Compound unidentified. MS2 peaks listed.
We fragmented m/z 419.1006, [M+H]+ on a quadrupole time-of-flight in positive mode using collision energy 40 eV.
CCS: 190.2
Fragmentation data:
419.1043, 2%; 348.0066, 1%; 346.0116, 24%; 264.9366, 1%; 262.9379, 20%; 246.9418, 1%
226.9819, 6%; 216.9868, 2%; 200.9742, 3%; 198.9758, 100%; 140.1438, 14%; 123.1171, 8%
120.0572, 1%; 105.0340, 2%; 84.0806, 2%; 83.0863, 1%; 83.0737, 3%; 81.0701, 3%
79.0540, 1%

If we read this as [M+H]+, the neutral should be 419.1006 - 1.0073 = 418.0933 Da.
Elemental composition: C17H27BrN2O3S, +1.8 ppm, RDBE 5.
Working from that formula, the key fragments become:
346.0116 C13H17BrNO3S+, loss of C4H11N
262.9379 C8H8BrO3S+, loss of C9H20N2
198.9758 C8H8BrO+, loss of C9H20N2O2S
140.1438 C9H18N+, loss of C8H10BrNO3S
123.1171 C9H15+, loss of C8H13BrN2O3S
81.0701 C6H9+, loss of C11H19BrN2O3S
Result: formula C17H27BrN2O3S, SMILES COc1cc(S(=O)(=O)NC2CC(C)(C)NC(C)(C)C2)c(C)cc1Br
